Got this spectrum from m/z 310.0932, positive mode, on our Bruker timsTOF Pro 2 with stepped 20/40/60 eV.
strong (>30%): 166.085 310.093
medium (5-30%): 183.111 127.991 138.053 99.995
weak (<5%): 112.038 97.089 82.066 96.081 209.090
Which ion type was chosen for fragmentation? [M+H]+
Exact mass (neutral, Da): 309.0856
Top-ranked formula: C12H15ClF3N3O
Label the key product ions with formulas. 183.111 C7H14F3N2+; 166.085 C7H11F3N+; 138.053 C5H7F3N+; 127.991 C5H3ClNO+; 112.038 C3H5F3N+; 99.995 C4H3ClN+; 97.089 C6H11N+
Identify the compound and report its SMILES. CN1CC(NC(=O)c2cc(Cl)c[nH]2)CCC1C(F)(F)F
Name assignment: 4-chloro-N-[1-methyl-6-(trifluoromethyl)piperidin-3-yl]-1H-pyrrole-2-carboxamide
